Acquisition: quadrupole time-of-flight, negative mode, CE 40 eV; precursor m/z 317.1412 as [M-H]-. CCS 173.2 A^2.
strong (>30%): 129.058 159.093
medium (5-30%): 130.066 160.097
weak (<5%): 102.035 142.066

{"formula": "C19H18N4O", "smiles": "N#Cc1ccc(CNC(=O)NCCc2cccc3[nH]ccc23)cc1"}
